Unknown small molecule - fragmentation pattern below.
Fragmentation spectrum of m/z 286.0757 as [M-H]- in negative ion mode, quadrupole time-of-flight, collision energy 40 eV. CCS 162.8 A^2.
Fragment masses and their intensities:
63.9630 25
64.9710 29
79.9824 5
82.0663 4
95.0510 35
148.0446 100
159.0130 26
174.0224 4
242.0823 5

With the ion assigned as [M-H]-, the free molecule has mass 286.0757 + 1.0073 = 287.0830.
How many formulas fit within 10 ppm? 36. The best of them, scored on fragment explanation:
C12H17NO5S +0.8 ppm, 98%
C10H19F2NO2S2 +1.6 ppm, 98%
C7H18ClN5O3S +3.8 ppm, 100%
C10H16F3NO3S +9.3 ppm, 100%
Result: C12H17NO5S (+0.8 ppm, RDBE 5). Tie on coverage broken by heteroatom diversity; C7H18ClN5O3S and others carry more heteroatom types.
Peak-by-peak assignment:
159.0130 C6H7O3S-, loss of C6H9NO2
148.0446 C5H10NO2S-, loss of C7H6O3
95.0510 C6H7O-, loss of C6H9NO4S
64.9710 HO2S-, loss of C12H15NO3
63.9630 O2S-, loss of C12H16NO3
Give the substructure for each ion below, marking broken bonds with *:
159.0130 *S(=O)(=O)c1cc(C)oc1C
148.0446 *C1CN(S(*)(=O)=O)CC1C
95.0510 *c1cc(C)oc1C
The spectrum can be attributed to rac-(3R,4R)-1-[(2,5-dimethylfuran-3-yl)sulfonyl]-4-methylpyrrolidine-3-carboxylic acid, C12H17NO5S, O=S(=O)(c1cc(C)oc1C)N1CC(C)C(C(=O)O)C1.
